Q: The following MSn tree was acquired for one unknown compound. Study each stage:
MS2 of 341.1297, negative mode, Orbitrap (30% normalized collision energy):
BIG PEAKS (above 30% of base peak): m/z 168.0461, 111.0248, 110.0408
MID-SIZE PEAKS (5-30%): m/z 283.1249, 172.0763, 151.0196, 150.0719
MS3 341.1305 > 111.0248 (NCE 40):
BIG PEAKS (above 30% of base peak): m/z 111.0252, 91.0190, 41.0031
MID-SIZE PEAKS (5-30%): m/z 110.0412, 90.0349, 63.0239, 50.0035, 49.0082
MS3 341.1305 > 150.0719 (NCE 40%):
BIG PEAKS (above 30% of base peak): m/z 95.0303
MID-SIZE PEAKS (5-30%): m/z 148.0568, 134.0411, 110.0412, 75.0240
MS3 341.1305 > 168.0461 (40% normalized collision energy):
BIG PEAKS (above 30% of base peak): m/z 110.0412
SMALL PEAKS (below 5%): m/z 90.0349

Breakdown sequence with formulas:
C19H18FN2O3- -(C13H14N2O2)-> C6H4FO-
C19H18FN2O3- -(C10H9NO3)-> C9H9FN-
C19H18FN2O3- -(C11H11NO)-> C8H7FNO2-
Give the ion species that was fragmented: [M-H]-
Determine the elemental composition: C19H19FN2O3
Tentative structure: O=C(COc1ccc(F)cc1)NC1CCC(=O)NC1c1ccccc1
